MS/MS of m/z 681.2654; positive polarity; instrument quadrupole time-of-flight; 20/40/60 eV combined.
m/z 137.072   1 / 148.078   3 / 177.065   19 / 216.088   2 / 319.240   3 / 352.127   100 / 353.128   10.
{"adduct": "[2M+Na]+", "neutral_mass": "329.1376", "formula": "C17H19N3O4", "fragments": "352.127 C17H19N3NaO4+", "smiles": "Cc1cnn(CCC(=O)N2CCOc3ccccc3C2C(=O)O)c1"}
